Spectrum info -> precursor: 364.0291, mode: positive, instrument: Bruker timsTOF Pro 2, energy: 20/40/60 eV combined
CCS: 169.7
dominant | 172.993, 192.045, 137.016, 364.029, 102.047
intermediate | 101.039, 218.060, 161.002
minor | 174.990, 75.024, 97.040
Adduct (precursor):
[M+H]+
Formulas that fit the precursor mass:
C13H15Cl2N3O3S (+1.9 ppm), C18H10N3O2PS (-3.6 ppm), C11H12Cl2FN7S (-4.9 ppm); 138 CHNOPSFCl formulas within 10 ppm
Neutral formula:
C13H15Cl2N3O3S
Q: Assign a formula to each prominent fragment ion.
218.060 C7H12N3O3S+; 172.993 C8H7Cl2+; 137.016 C8H6Cl+; 102.047 C8H6+; 101.039 C8H5+
Structure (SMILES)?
Cc1onc(N)c1S(=O)(=O)N(C)C(C)c1ccc(Cl)cc1Cl
